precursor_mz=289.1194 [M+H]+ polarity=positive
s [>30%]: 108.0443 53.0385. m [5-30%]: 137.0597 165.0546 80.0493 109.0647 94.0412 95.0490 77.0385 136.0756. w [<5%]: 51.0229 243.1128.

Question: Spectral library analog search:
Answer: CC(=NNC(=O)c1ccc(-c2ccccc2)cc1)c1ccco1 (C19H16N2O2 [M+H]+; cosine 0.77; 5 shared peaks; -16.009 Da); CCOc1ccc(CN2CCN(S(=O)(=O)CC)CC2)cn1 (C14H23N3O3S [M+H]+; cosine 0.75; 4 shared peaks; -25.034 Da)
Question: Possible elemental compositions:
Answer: C16H12N6 (-0.8 ppm), C18H15F3 (-1.6 ppm), C15H16N2O4 (+3.9 ppm); 20 CHNOPSFCl formulas within 5 ppm
Question: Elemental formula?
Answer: C15H16N2O4
Question: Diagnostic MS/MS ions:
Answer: 77.0385 = phenyl
Question: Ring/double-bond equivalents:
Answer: 9
Question: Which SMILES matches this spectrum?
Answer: COc1ccc(C(NC(=O)c2c[nH]cc2C)C(=O)O)cc1
Question: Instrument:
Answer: Orbitrap ID-X, MSn scans merged into one pseudo-MS2
Question: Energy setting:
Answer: stepped or merged NCE 15/20/40/60
